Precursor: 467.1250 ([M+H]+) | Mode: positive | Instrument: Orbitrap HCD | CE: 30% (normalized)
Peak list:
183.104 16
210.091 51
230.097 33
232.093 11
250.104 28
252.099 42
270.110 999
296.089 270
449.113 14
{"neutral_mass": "466.1174", "formula": "C22H21F3N2O4S", "rdbe": "12", "smiles": "Cc1c(C(=O)Nc2ccc(S(C)(=O)=O)cc2)cn(CCO)c1-c1ccccc1C(F)(F)F", "name": "Esaxerenone"}
